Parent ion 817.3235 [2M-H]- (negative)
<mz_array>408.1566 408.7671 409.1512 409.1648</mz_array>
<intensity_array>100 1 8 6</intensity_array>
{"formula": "C22H23N3O5", "fragments": "408.1566 C22H22N3O5-", "instrument": "Bruker timsTOF Pro 2", "collision_energy": "20 eV", "ccs": "276.6"}
